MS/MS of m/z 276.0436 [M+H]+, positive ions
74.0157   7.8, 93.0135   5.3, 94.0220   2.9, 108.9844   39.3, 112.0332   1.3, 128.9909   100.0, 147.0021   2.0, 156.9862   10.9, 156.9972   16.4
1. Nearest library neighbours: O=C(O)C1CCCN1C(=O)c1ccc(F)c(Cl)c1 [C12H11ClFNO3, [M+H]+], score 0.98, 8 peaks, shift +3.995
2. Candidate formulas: C11H11ClFNO4 (+0.9 ppm), C7H10ClN7OS (+2.6 ppm), C8H12ClF2NO5 (-3.2 ppm), C14H10ClNO3 (+5.1 ppm); 43 CHNOPSFCl formulas within 10 ppm
3. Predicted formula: C11H11ClFNO4
4. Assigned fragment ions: 156.9862 C7H3ClFO+; 128.9909 C6H3ClF+; 108.9844 C6H2Cl+
5. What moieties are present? carboxylic acid; amide; alcohol; benzene ring; aryl fluoride; aryl chloride
6. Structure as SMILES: CC(O)(CNC(=O)c1ccc(F)c(Cl)c1)C(=O)O
7. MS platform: Bruker timsTOF Pro 2
8. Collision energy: 60 eV
9. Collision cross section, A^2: 158.0
